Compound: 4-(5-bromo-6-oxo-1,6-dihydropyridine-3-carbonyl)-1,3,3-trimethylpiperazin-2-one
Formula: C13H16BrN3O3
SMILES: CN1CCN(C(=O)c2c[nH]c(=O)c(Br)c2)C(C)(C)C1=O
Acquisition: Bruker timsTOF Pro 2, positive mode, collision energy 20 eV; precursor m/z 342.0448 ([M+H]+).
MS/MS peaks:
Major: [143.1182; 199.9341]
Moderate: [125.1074; 126.0915; 256.0086; 256.9928; 314.0499; 342.0449]
